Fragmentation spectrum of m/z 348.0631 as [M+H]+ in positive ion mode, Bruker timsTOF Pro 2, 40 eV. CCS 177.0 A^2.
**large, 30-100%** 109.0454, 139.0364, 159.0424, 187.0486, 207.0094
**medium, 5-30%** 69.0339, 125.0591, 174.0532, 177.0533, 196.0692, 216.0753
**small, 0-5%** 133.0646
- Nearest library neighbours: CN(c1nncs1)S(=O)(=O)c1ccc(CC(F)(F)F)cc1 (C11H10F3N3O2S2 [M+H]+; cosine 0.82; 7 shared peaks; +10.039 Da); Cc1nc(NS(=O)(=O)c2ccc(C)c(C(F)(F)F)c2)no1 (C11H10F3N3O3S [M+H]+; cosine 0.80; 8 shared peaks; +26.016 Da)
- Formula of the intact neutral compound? C13H12F3N3O3S
- Which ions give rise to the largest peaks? 207.0094 C8H6F3OS+, 159.0424 C8H6F3+
- Identify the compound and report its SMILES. c1(NS(=O)(=O)c2ccc(CC(F)(F)F)cc2)noc(C2CC2)n1
